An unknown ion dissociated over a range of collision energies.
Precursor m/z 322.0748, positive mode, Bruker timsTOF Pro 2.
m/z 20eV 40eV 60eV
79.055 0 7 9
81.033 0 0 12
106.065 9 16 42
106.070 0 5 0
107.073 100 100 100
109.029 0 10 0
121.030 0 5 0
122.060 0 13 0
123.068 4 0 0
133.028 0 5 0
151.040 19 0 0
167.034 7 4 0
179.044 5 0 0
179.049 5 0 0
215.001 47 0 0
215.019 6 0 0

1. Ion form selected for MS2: [M+H]+
2. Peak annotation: 215.001 C8H7O5S+; 151.040 C8H7O3+; 107.073 C7H9N+; 106.065 C7H8N+
3. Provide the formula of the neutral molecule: C15H15NO5S
4. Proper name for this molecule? 2-{4-[(3-methylphenyl)sulfamoyl]phenoxy}acetic acid
5. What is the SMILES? Cc1cccc(NS(=O)(=O)c2ccc(OCC(=O)O)cc2)c1
